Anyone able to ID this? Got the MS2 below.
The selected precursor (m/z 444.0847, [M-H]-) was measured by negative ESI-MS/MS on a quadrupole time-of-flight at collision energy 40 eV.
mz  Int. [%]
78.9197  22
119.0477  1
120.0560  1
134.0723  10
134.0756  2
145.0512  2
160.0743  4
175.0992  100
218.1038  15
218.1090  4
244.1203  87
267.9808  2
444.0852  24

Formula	C20H21BrFN5O
Smiles	Cc1nn(C)c(C)c1-c1cc(C(=O)NC2CC(c3ccc(F)c(Br)c3)C2)[nH]n1
